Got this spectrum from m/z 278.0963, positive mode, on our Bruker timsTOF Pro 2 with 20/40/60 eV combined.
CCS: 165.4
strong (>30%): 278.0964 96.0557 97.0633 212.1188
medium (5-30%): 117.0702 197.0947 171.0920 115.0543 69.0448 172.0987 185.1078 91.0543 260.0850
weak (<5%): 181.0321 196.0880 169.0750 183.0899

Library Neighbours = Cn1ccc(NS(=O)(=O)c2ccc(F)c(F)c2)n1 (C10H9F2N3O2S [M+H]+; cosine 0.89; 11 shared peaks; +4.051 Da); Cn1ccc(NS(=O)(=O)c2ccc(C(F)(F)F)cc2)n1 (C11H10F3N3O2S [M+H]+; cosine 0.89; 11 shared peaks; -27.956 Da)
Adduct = [M+H]+
Formula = C13H15N3O2S
Groups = sulfonamide; benzene ring; pyrazole
Smiles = Cn1ccc(NS(=O)(=O)c2ccc3c(c2)CCC3)n1
